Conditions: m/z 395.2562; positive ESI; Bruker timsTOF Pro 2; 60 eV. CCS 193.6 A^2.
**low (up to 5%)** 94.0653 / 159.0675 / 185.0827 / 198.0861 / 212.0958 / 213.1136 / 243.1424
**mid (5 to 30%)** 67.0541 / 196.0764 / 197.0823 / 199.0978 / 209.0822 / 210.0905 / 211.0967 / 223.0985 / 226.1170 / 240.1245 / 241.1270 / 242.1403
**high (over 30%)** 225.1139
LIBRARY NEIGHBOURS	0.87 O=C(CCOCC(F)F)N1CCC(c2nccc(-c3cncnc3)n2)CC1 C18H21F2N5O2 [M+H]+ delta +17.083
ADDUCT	[M+H]+
NEUTRAL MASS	394.2481
FORMULA	C22H30N6O
FRAGMENTS	242.1403 C13H16N5+, 240.1245 C13H14N5+, 225.1139 C13H13N4+, 223.0985 C13H11N4+, 209.0822 C12H9N4+, 199.0978 C11H11N4+, 197.0823 C11H9N4+, 67.0541 C5H7+
SMILES	NC1CCCCCCC1C(=O)N1CCC(c2nccc(-c3cncnc3)n2)CC1
NAME	2-(4-{[4,5'-bipyrimidin]-2-yl}piperidine-1-carbonyl)cyclooctan-1-amine
